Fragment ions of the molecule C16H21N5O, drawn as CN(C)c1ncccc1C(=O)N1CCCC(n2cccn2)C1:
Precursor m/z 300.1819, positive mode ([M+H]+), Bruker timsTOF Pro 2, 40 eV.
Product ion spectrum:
# Peak m/z	Intensity	ion
149.071	999	C8H9N2O+
121.076	197	C7H9N2+
78.035	76	C5H4N+
94.066	50	C6H8N+
92.050	47	C6H6N+
80.050	33	C5H6N+
